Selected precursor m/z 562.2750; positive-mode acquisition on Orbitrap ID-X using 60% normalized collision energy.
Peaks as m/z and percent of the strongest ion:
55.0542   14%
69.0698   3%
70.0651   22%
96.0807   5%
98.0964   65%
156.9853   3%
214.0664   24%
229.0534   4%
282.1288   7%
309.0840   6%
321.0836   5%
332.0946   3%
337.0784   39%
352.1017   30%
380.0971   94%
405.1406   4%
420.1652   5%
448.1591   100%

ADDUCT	[M+H]+
FORMULA	C27H34F3N7O3
SMILES	COc1cc(C(=O)NC2CCN(C)CC2)c(F)cc1Nc1ncc2c(n1)N(C1CCCC1)CC(F)(F)C(=O)N2C
